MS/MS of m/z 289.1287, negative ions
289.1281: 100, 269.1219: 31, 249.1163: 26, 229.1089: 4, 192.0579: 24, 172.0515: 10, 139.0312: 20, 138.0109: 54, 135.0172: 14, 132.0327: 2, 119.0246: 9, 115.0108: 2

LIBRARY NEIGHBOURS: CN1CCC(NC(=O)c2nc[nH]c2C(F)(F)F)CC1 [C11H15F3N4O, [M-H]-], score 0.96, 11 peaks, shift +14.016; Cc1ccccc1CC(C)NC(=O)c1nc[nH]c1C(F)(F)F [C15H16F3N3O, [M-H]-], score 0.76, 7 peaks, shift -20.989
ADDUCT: [M-H]-
CANDIDATE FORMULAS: C12H17F3N4O (+1.8 ppm), C9H19ClN8O (-3.6 ppm), C15H16F2N4 (+5.8 ppm), C12H20F2N4S (-5.9 ppm), C14H18N4O3 (-6.6 ppm); 21 CHNOPSFCl formulas within 10 ppm
FORMULA: C12H17F3N4O
NEUTRAL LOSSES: FH (hydrogen fluoride) to 269.1219
GROUPS: amide; tertiary amine; piperidine; imidazole; trifluoromethyl
SMILES: CCN1CCC(NC(=O)c2nc[nH]c2C(F)(F)F)CC1
INSTRUMENT: Bruker timsTOF Pro 2
COLLISION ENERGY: 20/40/60 eV combined
CCS: 171.2
